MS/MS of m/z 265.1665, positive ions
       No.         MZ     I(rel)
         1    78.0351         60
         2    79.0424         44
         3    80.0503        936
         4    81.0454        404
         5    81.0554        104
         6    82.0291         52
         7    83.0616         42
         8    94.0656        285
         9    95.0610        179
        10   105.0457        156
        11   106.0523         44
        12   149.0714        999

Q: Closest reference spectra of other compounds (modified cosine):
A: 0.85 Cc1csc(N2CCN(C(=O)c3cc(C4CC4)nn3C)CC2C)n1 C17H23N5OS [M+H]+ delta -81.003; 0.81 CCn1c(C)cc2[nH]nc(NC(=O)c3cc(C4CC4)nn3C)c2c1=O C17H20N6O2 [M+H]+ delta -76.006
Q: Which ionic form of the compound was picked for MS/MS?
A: [M+H]+
Q: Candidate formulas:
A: C13H20N4O2 (+2.3 ppm), C11H25N2O3P (-4.0 ppm), C13H28OS2 (+4.0 ppm), C8H21ClN8 (+5.5 ppm), C12H24O6 (+7.3 ppm); 7 CHNOPSFCl formulas within 10 ppm
Q: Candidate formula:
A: C13H20N4O2
Q: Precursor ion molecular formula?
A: C13H21N4O2+
Q: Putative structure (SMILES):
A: Cn1nc(C(=O)NCC2CNCCO2)cc1C1CC1
Q: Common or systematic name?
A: 5-cyclopropyl-1-methyl-N-[(morpholin-2-yl)methyl]-1H-pyrazole-3-carboxamide
Q: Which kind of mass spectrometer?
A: Bruker timsTOF Pro 2
Q: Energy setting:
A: 60 eV
Q: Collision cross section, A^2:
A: 170.8
